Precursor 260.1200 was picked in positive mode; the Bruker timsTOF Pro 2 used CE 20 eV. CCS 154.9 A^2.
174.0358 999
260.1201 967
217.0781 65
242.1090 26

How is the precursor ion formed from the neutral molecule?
[M+H]+
Monoisotopic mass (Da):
259.1121
Possible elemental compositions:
C14H14FN3O (+2.4 ppm), C13H19ClFNO (-4.6 ppm), C14H17N3S (-6.2 ppm), C9H20F2NO3P (-8.3 ppm); 15 CHNOPSFCl formulas within 10 ppm
Assigned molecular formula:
C14H14FN3O
Fragment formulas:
217.0781 C12H10FN2O+; 174.0358 C10H5FNO+
rdbe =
9
Which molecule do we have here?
6-fluoro-8-(piperazine-1-carbonyl)quinoline
Give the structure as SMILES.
O=C(c1cc(F)cc2cccnc12)N1CCNCC1
